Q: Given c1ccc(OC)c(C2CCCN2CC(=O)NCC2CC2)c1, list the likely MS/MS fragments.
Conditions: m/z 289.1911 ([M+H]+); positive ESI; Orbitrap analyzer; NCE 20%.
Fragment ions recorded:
Ion m/z   RA        ion
-----------------------------
121.065   2.6       C8H9O+
161.096   37.3      C11H13O+
181.134   9.8       C10H17N2O+
190.123   53.5      C12H16NO+
289.191   100.0     C17H25N2O2+
